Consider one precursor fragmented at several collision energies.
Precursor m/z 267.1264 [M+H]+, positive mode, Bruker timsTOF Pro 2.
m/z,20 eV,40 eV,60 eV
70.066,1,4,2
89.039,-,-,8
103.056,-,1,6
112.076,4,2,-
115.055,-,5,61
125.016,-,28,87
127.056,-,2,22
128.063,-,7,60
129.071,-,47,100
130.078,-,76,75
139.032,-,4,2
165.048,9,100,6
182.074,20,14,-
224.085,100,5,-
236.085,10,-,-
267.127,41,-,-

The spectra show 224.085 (C12H15ClNO+) as the strongest signal at low energy, with 129.071 (C10H9+) taking its place at high energy.
fragments: 224.085 C12H15ClNO+, 182.074 C10H13ClN+, 165.048 C10H10Cl+, 130.078 C10H10+, 129.071 C10H9+, 128.063 C10H8+, 127.056 C10H7+, 125.016 C7H6Cl+
formula: C14H19ClN2O
name: 1-[2-(2-chlorophenyl)pyrrolidin-1-yl]-3-(methylamino)propan-1-one
smiles: O=C(CCNC)N1CCCC1c1ccccc1Cl
